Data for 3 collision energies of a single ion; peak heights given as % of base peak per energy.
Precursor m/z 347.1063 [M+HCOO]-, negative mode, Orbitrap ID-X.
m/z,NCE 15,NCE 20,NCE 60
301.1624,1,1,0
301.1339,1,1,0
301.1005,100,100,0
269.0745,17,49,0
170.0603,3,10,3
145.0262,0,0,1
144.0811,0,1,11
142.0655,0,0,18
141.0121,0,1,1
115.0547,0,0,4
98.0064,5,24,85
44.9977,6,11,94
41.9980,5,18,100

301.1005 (C16H17N2O2S-) dominates at low energy and 41.9980 (CNO-) at high energy.
Elemental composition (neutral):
C16H18N2O2S
Suggested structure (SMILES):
COC1(CNC(=O)Nc2cccs2)Cc2ccccc2C1
